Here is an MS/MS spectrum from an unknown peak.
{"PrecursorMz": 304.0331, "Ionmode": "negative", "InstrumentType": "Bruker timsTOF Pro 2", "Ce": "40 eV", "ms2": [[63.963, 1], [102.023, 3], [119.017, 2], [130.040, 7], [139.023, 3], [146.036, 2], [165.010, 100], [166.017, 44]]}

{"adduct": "[M-H]-", "formula": "C11H13ClFN3O2S", "smiles": "O=S(=O)(CCCCF)Nc1ccc(Cl)c2cn[nH]c12"}
